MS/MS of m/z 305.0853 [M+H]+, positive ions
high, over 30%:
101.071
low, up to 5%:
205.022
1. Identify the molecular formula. C11H11F3N4O3
2. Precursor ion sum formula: C11H12F3N4O3+
3. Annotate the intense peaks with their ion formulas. 205.022 C7H4F3N2O2+, 101.071 C4H9N2O+
4. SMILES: O=C1CN(C(=O)Nc2cc(C(F)(F)F)c[nH]c2=O)CCN1
5. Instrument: Orbitrap ID-X
6. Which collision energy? NCE 15%
